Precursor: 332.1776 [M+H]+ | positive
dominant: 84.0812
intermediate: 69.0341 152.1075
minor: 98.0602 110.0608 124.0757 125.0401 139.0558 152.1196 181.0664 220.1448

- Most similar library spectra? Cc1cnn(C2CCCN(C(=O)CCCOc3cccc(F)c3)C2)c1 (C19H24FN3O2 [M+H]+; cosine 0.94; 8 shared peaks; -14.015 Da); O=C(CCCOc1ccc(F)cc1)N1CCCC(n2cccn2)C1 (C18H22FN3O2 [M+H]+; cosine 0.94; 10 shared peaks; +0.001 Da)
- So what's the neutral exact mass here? 331.1696
- Which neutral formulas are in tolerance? C19H26NO2P (+0.6 ppm), C18H22FN3O2 (+2.2 ppm), C10H26FN5O4S (+4.1 ppm), C14H28ClF2NO3 (-6.8 ppm), C16H21F4N3 (+9.6 ppm); 36 CHNOPSFCl formulas within 10 ppm
- What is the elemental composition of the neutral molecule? C18H22FN3O2
- Annotated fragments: 220.1448 C12H18N3O+; 152.1075 C9H14NO+; 125.0401 C7H6FO+; 84.0812 C5H10N+; 69.0341 C4H5O+
- Substructure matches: amide, benzene ring, piperidine, pyrazole, aryl fluoride
- Compound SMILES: O=C(CCCOc1ccccc1F)N1CCCC(n2cccn2)C1
- Molecule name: 4-(2-fluorophenoxy)-1-[3-(1H-pyrazol-1-yl)piperidin-1-yl]butan-1-one
- Instrument: Bruker timsTOF Pro 2
- Energy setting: 40 eV
- CCS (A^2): 168.4
